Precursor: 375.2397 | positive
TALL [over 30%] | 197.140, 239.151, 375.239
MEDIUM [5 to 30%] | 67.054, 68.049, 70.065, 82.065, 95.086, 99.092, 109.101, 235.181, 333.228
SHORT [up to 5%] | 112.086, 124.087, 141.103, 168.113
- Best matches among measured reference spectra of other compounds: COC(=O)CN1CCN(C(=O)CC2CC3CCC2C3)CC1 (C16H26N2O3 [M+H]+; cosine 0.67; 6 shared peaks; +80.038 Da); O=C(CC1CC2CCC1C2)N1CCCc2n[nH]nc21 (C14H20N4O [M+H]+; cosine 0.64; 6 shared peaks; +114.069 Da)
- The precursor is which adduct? [M+H]+
- Formulas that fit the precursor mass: C20H30N4O3 (+1.7 ppm), C19H35ClN2O3 (-3.2 ppm), C17H34ClF3N2O (+3.3 ppm), C14H32F2N4O5 (-4.4 ppm); 32 CHNOPSFCl formulas within 10 ppm
- What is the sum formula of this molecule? C20H30N4O3
- Which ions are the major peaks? 333.228 C18H29N4O2+, 239.151 C11H19N4O2+, 197.140 C9H17N4O+, 109.101 C8H13+, 99.092 C5H11N2+, 82.065 C5H8N+, 68.049 C4H6N+, 67.054 C5H7+
- Structure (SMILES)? CCc1nc(CN(C(C)=O)C2CCN(C(=O)CC3CC4CCC3C4)C2)no1
- Proposed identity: N-[1-(2-{bicyclo[2.2.1]heptan-2-yl}acetyl)pyrrolidin-3-yl]-N-[(5-ethyl-1,2,4-oxadiazol-3-yl)methyl]acetamide
- Instrument: Bruker timsTOF Pro 2
- Collision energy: 20/40/60 eV combined
- Collision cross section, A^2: 197.2
